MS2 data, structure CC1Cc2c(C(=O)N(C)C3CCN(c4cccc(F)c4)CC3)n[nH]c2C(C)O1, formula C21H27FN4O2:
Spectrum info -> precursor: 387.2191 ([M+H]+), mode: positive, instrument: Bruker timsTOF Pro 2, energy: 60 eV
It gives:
- above 30% of base peak: 122.041 / 178.104 / 124.056 / 150.072 / 135.055 / 136.057 / 95.030
- 5-30%: 179.082 / 163.079 / 176.088 / 148.056 / 162.072 / 109.045 / 97.045
- below 5%: 77.039 / 74.015 / 161.064 / 75.023
